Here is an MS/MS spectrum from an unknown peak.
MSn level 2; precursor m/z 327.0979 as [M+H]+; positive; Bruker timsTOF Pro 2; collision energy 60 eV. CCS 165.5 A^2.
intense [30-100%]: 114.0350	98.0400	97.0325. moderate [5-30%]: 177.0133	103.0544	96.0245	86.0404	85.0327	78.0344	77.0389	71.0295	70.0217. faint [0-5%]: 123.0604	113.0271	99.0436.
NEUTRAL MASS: 326.0901
PRECURSOR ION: C15H17F2N2O2S+
FORMULA: C15H16F2N2O2S
RDBE: 8
SMILES: CCN(C(C)c1ccc(F)cc1)S(=O)(=O)c1cncc(F)c1
